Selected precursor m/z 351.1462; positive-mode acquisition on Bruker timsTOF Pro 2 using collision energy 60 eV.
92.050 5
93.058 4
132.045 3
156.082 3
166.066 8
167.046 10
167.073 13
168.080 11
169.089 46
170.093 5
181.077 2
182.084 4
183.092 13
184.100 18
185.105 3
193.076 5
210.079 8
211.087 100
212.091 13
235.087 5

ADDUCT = [M+H]+
NEUTRAL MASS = 350.1379
FORMULA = C19H18N4O3
GROUPS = amide; benzene ring; pyridine; pyrimidine
SMILES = Cn1cc(C(=O)Nc2ccc(Cc3ccncc3)cc2)c(=O)n(C)c1=O
